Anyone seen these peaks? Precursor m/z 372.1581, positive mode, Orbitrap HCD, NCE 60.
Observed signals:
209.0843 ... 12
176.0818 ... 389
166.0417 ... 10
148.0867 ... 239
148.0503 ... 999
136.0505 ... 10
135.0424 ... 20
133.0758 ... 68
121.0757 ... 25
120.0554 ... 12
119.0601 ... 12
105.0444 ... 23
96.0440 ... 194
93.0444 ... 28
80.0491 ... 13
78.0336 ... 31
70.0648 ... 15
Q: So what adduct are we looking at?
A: [M+H]+
Q: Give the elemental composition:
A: C19H22ClN5O
Q: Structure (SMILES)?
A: O=c1n(CCCN2CCN(c3cccc(Cl)c3)CC2)nc2ccccn12
Q: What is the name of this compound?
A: trazodone
